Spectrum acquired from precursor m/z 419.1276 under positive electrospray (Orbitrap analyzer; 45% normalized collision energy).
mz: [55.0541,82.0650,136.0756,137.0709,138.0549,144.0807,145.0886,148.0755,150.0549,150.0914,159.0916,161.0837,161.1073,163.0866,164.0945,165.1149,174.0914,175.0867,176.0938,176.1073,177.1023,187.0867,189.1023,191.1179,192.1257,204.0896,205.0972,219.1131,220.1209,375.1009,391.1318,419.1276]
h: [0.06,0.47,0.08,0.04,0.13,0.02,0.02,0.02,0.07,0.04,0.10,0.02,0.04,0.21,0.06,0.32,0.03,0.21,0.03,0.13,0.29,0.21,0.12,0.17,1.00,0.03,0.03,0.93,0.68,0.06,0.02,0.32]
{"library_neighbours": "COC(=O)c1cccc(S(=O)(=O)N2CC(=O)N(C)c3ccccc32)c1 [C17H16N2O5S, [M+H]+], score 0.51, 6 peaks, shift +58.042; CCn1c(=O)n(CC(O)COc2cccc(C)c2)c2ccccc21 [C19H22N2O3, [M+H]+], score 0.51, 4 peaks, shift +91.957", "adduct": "[M+H]+", "candidate_formulas": "C14H21F3N2O9 (+1.0 ppm), C20H22N2O6S (+1.1 ppm), C13H19F5N6O2S (-1.7 ppm), C14H24F2N2O8S (-4.4 ppm); 108 CHNOPSFCl formulas within 5 ppm", "formula": "C20H22N2O6S", "smiles": "O1CCOc2cc(S(=O)(=O)Nc3ccc(N4CCCCC4=O)c(OC)c3)ccc21"}
